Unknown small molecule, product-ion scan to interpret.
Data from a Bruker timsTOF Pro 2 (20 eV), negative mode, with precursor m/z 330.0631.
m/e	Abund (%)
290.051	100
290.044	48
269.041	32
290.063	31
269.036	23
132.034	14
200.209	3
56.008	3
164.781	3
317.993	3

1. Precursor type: [M-H]-
2. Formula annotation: C14H13ClF3N3O
3. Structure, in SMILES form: c1(CC(=O)NC(c2ccc(Cl)cc2)C(F)(F)F)cnn(C)c1
